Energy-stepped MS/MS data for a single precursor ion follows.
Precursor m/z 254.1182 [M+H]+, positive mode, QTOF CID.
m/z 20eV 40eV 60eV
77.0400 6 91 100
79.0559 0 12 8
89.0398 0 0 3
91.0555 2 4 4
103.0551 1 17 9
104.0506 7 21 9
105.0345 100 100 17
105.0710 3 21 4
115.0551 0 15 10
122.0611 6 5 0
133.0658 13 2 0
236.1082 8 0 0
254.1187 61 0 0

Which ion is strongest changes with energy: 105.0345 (C7H5O+) at the low end, 77.0400 (C6H5+) at the high end.
Assigned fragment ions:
133.0658 C9H9O+; 115.0551 C9H7+; 105.0710 C8H9+; 105.0345 C7H5O+; 104.0506 C7H6N+; 103.0551 C8H7+; 79.0559 C6H7+; 77.0400 C6H5+
Which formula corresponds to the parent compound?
C16H15NO2
Molecule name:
N-(3-phenyloxetan-3-yl)benzamide
Structure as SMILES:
O=C(NC1(c2ccccc2)COC1)c1ccccc1
